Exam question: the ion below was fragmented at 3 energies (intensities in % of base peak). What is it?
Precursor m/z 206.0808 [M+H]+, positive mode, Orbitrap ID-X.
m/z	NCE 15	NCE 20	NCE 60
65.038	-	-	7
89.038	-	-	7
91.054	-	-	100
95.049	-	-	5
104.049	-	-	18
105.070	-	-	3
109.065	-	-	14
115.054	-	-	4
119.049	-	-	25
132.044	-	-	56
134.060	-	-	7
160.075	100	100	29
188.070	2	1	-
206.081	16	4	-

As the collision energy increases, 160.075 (C10H10NO+) gives way to 91.054 (C7H7+) as the dominant ion.
1. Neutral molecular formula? C11H11NO3
2. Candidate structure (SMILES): c1cccc2c1CN(C(C)C(=O)O)C2=O
